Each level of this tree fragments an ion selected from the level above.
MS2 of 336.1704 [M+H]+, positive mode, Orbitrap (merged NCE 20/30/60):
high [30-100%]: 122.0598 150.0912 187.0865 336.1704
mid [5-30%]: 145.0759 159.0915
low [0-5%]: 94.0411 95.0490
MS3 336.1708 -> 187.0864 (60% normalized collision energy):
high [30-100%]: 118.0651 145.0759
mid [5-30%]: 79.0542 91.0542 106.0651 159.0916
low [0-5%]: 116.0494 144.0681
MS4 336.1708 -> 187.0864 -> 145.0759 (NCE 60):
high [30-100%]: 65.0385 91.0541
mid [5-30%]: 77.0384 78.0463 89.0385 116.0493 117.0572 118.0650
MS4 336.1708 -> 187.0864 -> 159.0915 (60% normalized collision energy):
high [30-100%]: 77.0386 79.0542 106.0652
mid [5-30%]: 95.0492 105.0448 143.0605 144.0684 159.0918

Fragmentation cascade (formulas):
C20H22N3O2+ -(C9H11NO)-> C11H11N2O+ -(C2H2O)-> C9H9N2+
C20H22N3O2+ -(C9H11NO)-> C11H11N2O+ -(CO)-> C10H11N2+
Formula	C20H21N3O2
Smiles	CCOc1ccc(N2CC(c3nc4ccc(C)cc4[nH]3)CC2=O)cc1
